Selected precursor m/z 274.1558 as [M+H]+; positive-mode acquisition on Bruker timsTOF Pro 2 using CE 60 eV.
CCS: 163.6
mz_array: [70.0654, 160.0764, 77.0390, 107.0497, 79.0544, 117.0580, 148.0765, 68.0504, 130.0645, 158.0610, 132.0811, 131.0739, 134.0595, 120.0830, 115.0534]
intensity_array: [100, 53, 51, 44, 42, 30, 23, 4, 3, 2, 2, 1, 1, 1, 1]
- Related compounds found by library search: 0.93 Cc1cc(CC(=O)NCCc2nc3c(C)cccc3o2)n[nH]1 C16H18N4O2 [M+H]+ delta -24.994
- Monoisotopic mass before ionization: 273.1477
- What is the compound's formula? C15H19N3O2
- Fragment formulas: 160.0764 C10H10NO+; 77.0390 C6H5+; 70.0654 C4H8N+
- Key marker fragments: 77.0390 = phenyl; 70.0654 = pyrrolinium (proline/pyrrolidine immonium)
- Degrees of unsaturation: 8
- Any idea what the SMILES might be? Cc1cccc2oc(CCNC(=O)C3CCCN3)nc12
